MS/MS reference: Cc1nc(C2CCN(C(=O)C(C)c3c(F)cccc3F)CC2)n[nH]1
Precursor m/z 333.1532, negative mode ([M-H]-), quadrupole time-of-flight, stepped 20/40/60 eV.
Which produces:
108.0573 | 5
121.0646 | 3 C8H9O-
149.0286 | 2
163.0992 | 7 C8H11N4-
164.0512 | 5 C9H7FNO-
165.1145 | 100 C8H13N4-
333.1540 | 23 C17H19F2N4O-
Collision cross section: 183.1
